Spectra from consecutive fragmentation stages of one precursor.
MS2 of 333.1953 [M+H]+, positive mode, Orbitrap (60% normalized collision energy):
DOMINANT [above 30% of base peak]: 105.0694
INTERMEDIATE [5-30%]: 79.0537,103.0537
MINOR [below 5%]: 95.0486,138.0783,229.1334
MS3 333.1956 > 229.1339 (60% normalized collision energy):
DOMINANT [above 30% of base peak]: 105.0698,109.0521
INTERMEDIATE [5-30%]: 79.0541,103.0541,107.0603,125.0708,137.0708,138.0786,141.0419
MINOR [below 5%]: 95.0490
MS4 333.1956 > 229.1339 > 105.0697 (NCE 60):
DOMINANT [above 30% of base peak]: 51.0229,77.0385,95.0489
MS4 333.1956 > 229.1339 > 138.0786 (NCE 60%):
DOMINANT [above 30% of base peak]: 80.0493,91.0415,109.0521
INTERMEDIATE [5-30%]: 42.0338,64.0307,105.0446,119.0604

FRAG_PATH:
C22H25N2O+ -(C8H8)-> C14H17N2O+ -(C6H8N2O)-> C8H9+
C22H25N2O+ -(C8H8)-> C14H17N2O+ -(C7H7)-> C7H10N2O+
Which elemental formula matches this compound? C22H24N2O. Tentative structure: Cc1cc(NCCc2ccccc2)cc(=O)n1CCc1ccccc1.
